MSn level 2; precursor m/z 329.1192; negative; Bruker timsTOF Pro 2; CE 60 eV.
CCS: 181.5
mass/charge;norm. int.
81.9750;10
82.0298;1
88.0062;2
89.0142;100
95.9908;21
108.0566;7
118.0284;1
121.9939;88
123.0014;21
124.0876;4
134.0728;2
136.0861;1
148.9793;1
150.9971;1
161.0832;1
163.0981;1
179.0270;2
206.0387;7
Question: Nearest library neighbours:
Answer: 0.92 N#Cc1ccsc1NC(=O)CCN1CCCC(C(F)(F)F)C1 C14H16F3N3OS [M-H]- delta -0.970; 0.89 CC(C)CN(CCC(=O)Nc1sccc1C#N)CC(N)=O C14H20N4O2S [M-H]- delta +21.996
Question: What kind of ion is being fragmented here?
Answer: [M-H]-
Question: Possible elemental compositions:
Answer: C15H18N6OS (+0.6 ppm), C9H20F2N6O3S (-6.3 ppm), C12H19ClF4N4 (+9.2 ppm), C10H16ClFN10 (+9.9 ppm); 62 CHNOPSFCl formulas within 10 ppm
Question: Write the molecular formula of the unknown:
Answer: C15H18N6OS
Question: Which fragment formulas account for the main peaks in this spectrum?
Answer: 206.0387 C9H8N3OS-, 124.0876 C6H10N3-, 123.0014 C5H3N2S-, 121.9939 C5H2N2S-, 108.0566 C5H6N3-, 95.9908 C4H2NS-, 89.0142 C5HN2-
Question: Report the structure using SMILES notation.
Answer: CC(C)c1nnc2n1CCN(CC(=O)Nc1sccc1C#N)C2
